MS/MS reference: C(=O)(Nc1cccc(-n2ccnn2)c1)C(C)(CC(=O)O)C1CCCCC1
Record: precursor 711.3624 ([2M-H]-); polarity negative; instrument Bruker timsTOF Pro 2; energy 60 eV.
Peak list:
strong (>30%): 159.068 [C8H7N4-] 195.103 [C11H15O3-]
medium (5-30%): 151.113 [C10H15O-] 309.160 355.177 [C19H23N4O3-]
weak (<5%): 131.061
Ion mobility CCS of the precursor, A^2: 261.8
